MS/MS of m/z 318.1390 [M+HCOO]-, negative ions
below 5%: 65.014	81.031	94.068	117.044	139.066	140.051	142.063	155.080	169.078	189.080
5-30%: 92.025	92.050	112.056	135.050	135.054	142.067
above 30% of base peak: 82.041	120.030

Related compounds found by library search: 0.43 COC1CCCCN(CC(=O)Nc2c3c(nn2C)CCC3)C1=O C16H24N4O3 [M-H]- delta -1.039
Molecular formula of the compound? C11H17F2N5O
Functional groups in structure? urea
Resolved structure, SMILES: Cn1nncc1CNC(=O)NC1CCC(F)(F)CC1
Instrument: Bruker timsTOF Pro 2
Collision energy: 60 eV
Collision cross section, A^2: 171.6
